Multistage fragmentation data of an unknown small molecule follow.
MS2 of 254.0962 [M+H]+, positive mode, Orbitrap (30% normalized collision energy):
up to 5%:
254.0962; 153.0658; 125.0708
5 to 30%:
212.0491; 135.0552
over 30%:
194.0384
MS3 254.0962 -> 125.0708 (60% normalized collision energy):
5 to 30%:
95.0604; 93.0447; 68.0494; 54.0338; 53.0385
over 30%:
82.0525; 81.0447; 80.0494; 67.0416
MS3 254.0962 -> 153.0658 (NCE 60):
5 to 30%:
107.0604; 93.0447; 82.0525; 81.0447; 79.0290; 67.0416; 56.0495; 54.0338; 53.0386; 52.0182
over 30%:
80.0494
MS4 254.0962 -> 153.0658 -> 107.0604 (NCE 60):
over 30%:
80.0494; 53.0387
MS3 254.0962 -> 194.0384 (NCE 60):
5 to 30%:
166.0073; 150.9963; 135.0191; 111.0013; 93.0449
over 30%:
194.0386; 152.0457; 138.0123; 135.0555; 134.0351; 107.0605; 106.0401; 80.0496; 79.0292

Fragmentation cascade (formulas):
C11H16N3O2S+ -(C3H8O)-> C8H8N3OS+
Question: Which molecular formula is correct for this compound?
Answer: C11H15N3O2S
Question: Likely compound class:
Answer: Organoheterocyclic compounds / Pyrrolopyrimidines
Question: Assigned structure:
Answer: CC(C)OCCn1c(=S)[nH]c(=O)c2[nH]ccc21
Question: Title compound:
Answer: Verdiperstat
